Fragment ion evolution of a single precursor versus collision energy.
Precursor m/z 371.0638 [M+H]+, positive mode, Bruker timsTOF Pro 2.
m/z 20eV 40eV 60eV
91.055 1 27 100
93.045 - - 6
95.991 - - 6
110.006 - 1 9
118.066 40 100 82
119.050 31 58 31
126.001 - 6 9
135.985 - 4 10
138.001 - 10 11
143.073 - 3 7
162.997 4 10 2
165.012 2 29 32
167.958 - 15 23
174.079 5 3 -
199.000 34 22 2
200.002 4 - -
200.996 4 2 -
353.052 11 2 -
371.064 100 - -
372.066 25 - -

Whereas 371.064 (C17H15N4O2S2+) is the most intense fragment under gentle conditions, 91.055 (C7H7+) prevails under harsh ones.
1. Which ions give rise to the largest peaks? 353.052 C17H13N4OS2+; 199.000 C7H7N2OS2+; 167.958 C6H2NOS2+; 165.012 C7H5N2OS+; 91.055 C7H7+
2. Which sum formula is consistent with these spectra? C17H14N4O2S2
3. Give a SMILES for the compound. O=c1c2ccsc2nc(SCc2noc(-c3cccc(C)c3)n2)n1C
